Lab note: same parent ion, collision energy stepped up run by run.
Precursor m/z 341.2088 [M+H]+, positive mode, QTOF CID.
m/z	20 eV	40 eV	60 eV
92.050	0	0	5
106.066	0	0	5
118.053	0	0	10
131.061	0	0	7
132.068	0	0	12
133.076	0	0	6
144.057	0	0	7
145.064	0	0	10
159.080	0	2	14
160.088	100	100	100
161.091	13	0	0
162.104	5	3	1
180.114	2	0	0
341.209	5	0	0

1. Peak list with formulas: 160.088 C9H10N3+; 132.068 C8H8N2+
2. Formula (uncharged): C18H24N6O
3. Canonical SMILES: Cc1nn(C)c2ncc(CNC3CCCOC3c3cnn(C)c3)cc12
